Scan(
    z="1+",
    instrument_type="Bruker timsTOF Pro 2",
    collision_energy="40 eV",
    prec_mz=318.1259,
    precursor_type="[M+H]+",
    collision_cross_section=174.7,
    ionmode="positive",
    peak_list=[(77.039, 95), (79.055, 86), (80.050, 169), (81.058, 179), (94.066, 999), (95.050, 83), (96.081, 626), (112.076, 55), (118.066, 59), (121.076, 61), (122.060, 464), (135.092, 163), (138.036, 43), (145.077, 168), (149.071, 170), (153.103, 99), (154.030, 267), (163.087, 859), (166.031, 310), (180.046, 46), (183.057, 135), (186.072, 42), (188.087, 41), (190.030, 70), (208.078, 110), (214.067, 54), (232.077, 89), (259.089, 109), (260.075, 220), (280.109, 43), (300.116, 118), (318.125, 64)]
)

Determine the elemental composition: C16H16FN3O3. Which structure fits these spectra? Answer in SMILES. Cc1ncc(C(=O)Nc2cc(C(=O)O)ccc2F)c(C(C)C)n1. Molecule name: 4-fluoro-3-[2-methyl-4-(propan-2-yl)pyrimidine-5-amido]benzoic acid.
